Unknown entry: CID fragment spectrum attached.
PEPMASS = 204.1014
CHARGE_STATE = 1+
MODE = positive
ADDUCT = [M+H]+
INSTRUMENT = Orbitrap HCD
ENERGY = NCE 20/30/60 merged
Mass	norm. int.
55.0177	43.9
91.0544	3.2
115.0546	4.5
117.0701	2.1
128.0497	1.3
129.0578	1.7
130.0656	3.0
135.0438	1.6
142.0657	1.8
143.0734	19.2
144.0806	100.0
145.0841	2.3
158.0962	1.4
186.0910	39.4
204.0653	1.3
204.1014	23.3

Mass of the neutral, [M+H]+ basis: 204.1014 - 1.0073 = 203.0941 Da
My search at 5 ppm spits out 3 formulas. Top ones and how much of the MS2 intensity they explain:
C7H14ClN5 +1.7 ppm, 1%
C12H13NO2 -2.5 ppm, 99%
C7H13F4NO +3.9 ppm, 17%
Peak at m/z 144.0806: consistent with C10H10N+ from C12H13NO2, impossible for C7H13F4NO.
Best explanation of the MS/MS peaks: C12H13NO2 (-2.5 ppm, RDBE 7).
Interpretation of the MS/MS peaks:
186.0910 C12H12NO+, loss of water (H2O)
144.0806 C10H10N+, loss of acetic acid (C2H4O2)
143.0734 C10H9N+, loss of C2H5O2
115.0546 C9H7+, loss of C3H7NO2
55.0177 C3H3O+, loss of C9H11NO
The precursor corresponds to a C12H13NO2 species with structure Cc1cccc2[nH]cc(CCC(=O)O)c12.
